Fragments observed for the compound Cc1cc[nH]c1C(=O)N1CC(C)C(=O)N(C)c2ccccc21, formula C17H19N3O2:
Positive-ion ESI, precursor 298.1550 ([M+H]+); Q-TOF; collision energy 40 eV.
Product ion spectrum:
108.045 Th / 100 = C6H6NO+;
135.092 Th / 13 = C8H11N2+;
80.050 Th / 10 = C5H6N+;
173.108 Th / 9 = C11H13N2+;
161.071 Th / 3 = C9H9N2O+;
120.068 Th / 3 = C7H8N2+;
133.076 Th / 3 = C8H9N2+
CCS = 165.3
